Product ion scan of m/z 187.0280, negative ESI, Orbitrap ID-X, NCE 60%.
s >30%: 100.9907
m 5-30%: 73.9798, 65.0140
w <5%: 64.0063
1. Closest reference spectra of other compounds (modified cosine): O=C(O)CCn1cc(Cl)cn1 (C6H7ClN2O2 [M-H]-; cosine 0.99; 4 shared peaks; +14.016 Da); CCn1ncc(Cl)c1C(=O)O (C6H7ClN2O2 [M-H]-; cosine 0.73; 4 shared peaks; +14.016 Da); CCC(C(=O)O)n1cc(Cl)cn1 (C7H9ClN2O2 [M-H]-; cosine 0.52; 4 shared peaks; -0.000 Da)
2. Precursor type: [M-H]-
3. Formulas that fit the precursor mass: C7H9ClN2O2 (+0.1 ppm), C6H9N2O3P (+1.1 ppm), C5H5FN4O3 (+3.8 ppm)
4. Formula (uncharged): C7H9ClN2O2
5. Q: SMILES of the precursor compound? CC(Cn1cc(Cl)cn1)C(=O)O
